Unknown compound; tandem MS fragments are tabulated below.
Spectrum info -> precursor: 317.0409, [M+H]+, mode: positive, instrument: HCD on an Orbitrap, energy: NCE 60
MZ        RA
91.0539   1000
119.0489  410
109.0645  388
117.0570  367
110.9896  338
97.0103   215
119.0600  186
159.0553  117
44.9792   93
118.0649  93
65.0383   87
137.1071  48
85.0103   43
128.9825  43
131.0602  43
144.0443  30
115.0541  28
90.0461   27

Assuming [M+H]+, subtracting the adduct gives 317.0409 - 1.0073 = 316.0336 Da for the neutral.
Of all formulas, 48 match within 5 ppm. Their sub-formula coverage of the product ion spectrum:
C15H12N2O2S2 -1.3 ppm, 100%
C7H14ClFN6OS2 -2.2 ppm, 95%
C12H10F2N2O4S +2.2 ppm, 97%
C8H15ClFN4O2PS +3.3 ppm, 98%
C8H9FN8OS2 +3.6 ppm, 99%
Going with C15H12N2O2S2 here - most fragments fit it, -1.3 ppm off, RDBE 11.
Top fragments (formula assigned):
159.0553 C9H7N2O+, loss of C6H6OS2
119.0600 C7H7N2+, loss of C8H6O2S2
110.9896 C5H3OS+, loss of C10H10N2OS
97.0103 C5H5S+, loss of C10H8N2O2S
91.0539 C7H7+, loss of C8H6N2O2S2
85.0103 C4H5S+, loss of C11H8N2O2S
44.9792 CHS+, loss of C14H12N2O2S
Verdict: 2-{[5-(3-methylphenyl)-1,3,4-oxadiazol-2-yl]sulfanyl}-1-(2-thienyl)ethanone, formula C15H12N2O2S2, SMILES Cc1cccc(-c2nnc(SCC(=O)c3cccs3)o2)c1.
